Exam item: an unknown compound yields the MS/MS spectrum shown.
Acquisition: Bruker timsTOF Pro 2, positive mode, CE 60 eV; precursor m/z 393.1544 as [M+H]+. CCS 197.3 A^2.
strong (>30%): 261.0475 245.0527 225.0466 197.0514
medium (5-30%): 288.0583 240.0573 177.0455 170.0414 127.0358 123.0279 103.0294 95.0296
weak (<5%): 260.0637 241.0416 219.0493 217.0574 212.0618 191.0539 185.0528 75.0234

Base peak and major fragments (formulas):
288.0583 C14H8F2N3O2+; 127.0358 C7H5F2+; 75.0234 C6H3+
Proposed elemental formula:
C19H19F3N4O2
RDBE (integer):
11
Connectivity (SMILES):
CC(C)CC(N)c1nc(-c2ccc(Oc3ccccc3C(F)(F)F)nc2)no1
